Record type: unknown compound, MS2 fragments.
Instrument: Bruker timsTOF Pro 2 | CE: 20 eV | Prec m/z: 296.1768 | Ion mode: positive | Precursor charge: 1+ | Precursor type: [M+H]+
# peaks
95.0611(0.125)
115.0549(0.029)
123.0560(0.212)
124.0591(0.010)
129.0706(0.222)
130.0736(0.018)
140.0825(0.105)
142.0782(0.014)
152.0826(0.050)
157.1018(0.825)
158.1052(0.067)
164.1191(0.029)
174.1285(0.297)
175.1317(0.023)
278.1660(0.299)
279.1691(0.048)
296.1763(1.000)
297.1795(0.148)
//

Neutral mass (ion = [M+H]+): 296.1768 - 1.0073 = 295.1695 Da.
14 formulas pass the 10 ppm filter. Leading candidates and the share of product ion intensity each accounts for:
C15H22FN3O2 -0.3 ppm, 79%
C18H21N3O +3.6 ppm, 88%
C8H19F2N9O +4.9 ppm, 77%
C15H25N3OS -7.8 ppm, 76%
C11H18FN9 +8.8 ppm, 61%
Result: C18H21N3O explains the most MS/MS signal at +3.6 ppm, RDBE 10.
How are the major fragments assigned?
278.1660 C18H20N3+, loss of water (H2O)
174.1285 C12H16N+, loss of C6H6N2O
157.1018 C12H13+, loss of C6H9N3O
140.0825 C6H10N3O+, loss of C12H12
129.0706 C10H9+, loss of C8H13N3O
123.0560 C6H7N2O+, loss of C12H15N
95.0611 C5H7N2+, loss of C13H15NO
Solution: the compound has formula C18H21N3O and SMILES Cc1cc(CC(=O)NCC2CC23CCc2ccccc23)n[nH]1.
